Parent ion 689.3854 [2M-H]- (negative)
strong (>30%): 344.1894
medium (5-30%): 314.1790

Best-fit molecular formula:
C18H24FN5O
Structure, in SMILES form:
CC(C)c1n[nH]c(C2CN(c3cc(CO)c(F)cn3)CC2C2CC2)n1
Which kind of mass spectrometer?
Bruker timsTOF Pro 2
Energy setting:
40 eV
CCS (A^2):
251.6
